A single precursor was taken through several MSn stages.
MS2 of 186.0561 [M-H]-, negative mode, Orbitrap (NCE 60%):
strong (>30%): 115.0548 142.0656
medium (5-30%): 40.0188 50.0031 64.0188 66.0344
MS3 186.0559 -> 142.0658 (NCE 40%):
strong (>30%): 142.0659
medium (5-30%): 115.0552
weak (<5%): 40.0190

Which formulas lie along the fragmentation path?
C11H8NO2- -(CO2)-> C10H8N-
formula: C11H9NO2
smiles: O=C(O)c1[nH]ccc1-c1ccccc1
